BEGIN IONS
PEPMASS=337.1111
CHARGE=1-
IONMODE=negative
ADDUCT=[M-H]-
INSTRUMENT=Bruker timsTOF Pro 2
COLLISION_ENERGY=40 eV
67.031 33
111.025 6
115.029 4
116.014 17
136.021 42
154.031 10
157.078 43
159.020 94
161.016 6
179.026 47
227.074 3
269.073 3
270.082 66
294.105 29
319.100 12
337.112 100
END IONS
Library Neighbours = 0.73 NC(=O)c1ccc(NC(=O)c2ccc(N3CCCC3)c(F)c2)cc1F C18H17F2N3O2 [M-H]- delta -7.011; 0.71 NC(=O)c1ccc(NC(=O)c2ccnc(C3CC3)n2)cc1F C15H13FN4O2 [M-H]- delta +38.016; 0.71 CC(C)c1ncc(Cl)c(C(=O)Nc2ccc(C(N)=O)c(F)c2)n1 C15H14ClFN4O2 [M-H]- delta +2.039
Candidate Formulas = C18H15FN4O2 (+1.4 ppm), C18H18N4OS (-5.2 ppm), C11H20F2N6S2 (+7.3 ppm), C16H25Cl2FO2 (-9.4 ppm); 72 CHNOPSFCl formulas within 10 ppm
Formula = C18H15FN4O2
Smiles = NC(=O)c1ccc(NC(=O)c2ccc(Cn3cccn3)cc2)cc1F
